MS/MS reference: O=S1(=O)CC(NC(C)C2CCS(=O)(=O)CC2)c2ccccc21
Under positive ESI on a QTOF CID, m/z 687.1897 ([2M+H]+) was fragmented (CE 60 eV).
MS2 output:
abundant, 30-100%: 95.086 / 161.063 / 167.016
less abundant, 5-30%: 77.039 / 97.101 / 103.056 / 111.027 / 161.068 / 178.088 / 207.030
low abundance, 0-5%: 139.020
